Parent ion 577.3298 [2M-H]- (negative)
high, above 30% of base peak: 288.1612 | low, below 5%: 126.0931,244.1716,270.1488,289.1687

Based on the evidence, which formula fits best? C17H23NO3
What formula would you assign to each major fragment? 288.1612 C17H22NO3-, 126.0931 C7H12NO-
What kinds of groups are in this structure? carboxylic acid; amide; benzene ring
Which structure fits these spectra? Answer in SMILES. O=C(O)C1CCCC(C(=O)NC(C)c2ccccc2C)C1
MS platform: Bruker timsTOF Pro 2
Which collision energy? 40 eV
Collision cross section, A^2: 238.9
